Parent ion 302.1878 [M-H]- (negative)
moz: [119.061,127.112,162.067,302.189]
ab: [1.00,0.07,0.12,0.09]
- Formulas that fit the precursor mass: C10H25N9S (-0.9 ppm), C17H25N3O2 (+1.3 ppm), C15H30NO3P (-4.1 ppm); 10 CHNOPSFCl formulas within 10 ppm
- Molecular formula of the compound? C17H25N3O2
- Give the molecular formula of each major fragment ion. 162.067 C8H8N3O-, 127.112 C8H15O-, 119.061 C7H7N2-
- Precursor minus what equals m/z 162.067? C9H16O
- IHD? 7
- Write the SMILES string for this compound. CC(C)(CNC(=O)c1cnc(C2CC2)nc1)C1(O)CCCC1
- Name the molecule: 2-cyclopropyl-N-[2-(1-hydroxycyclopentyl)-2-methylpropyl]pyrimidine-5-carboxamide
- MS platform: Bruker timsTOF Pro 2
- CE: 40 eV
- CCS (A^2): 181.2
